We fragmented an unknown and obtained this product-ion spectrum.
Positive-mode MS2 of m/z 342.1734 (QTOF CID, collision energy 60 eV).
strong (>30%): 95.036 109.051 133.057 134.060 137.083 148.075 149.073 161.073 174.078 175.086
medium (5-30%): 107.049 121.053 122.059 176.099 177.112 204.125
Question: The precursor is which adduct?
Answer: [M+H]+
Question: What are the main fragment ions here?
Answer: 174.078 C8H8N5+, 148.075 C9H10NO+, 134.060 C8H8NO+, 107.049 C7H7O+
Question: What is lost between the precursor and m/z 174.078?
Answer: C10H13FO
Question: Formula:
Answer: C18H20FN5O
Question: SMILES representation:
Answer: CCCc1cc(N2CCOC(c3cccc(F)c3)C2)n2ncnc2n1
